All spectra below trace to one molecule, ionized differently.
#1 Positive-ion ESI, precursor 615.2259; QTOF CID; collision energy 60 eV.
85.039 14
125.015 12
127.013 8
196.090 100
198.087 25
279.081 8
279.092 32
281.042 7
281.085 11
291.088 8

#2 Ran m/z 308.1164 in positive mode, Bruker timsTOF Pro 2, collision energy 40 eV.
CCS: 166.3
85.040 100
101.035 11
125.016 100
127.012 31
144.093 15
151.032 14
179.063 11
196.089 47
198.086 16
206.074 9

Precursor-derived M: 307.1093 from 615.2259 as [2M+H]+; 307.1091 from 308.1164 as [M+H]+.
formula: C15H18ClN3O2
fragments: from the [2M+H]+ precursor, 196.090 C11H15ClN+; 125.015 C7H6Cl+; 85.039 C3H5N2O+
smiles: O=C1NCC(C(=O)N2CCCC2Cc2ccccc2Cl)N1
